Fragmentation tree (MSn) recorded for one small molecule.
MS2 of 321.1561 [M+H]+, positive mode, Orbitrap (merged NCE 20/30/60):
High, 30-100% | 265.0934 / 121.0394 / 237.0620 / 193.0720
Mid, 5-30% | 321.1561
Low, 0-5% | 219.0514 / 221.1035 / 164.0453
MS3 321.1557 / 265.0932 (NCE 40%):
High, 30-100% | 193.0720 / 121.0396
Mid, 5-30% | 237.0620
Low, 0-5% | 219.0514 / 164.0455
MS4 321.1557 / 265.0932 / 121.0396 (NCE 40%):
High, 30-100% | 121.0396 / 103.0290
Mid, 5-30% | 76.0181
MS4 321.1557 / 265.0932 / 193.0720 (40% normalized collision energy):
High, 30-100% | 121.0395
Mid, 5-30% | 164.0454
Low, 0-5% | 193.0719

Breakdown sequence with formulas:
C15H21N4O4+, minus C4H8 gives C11H13N4O4+, minus C3H4O2 gives C8H9N4O2+
formula: C15H20N4O4
smiles: CCOc1ccc(-c2noc(CNC(=O)OC(C)(C)C)n2)cn1
